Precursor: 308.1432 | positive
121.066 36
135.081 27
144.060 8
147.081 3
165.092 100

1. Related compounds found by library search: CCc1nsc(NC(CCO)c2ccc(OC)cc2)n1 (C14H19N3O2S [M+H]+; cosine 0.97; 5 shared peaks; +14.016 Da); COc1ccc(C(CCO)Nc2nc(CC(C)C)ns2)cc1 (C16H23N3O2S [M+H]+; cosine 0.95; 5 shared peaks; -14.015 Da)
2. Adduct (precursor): [M+H]+
3. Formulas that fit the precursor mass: C23H17N (-0.6 ppm), C15H21N3O2S (+1.5 ppm), C14H26ClNO2S (-4.4 ppm), C17H22ClNO2 (+6.6 ppm); 31 CHNOPSFCl formulas within 10 ppm
4. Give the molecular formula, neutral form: C15H21N3O2S
5. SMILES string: n1c(C(C)C)nsc1NC(CCO)c1ccc(OC)cc1
6. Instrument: Bruker timsTOF Pro 2
7. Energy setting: 20 eV
8. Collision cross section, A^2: 171.0
